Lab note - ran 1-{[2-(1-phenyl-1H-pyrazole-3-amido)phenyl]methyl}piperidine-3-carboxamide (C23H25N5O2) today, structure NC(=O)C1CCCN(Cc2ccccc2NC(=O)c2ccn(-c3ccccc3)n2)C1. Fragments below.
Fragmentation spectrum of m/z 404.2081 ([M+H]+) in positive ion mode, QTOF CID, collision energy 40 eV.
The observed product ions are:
129.1029(5) [C6H13N2O+]  132.0450(68) [C8H6NO+]  157.0766(67) [C10H9N2+]  171.0559(16) [C10H7N2O+]
276.1138(100) [C17H14N3O+]
Ion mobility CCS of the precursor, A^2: 203.8
